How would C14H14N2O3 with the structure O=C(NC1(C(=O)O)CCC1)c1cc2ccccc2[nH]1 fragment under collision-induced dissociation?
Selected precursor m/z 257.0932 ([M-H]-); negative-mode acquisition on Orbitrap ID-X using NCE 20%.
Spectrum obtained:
strong (>30%): 213.1028 [C13H13N2O-] 257.0927 [C14H13N2O3-]
medium (5-30%): 116.0502 [C8H6N-] 185.0715 [C11H9N2O-]
weak (<5%): 41.9981 [CNO-] 159.0559 [C9H7N2O-] 229.0613 [C12H9N2O3-] 239.0822 [C14H11N2O2-]
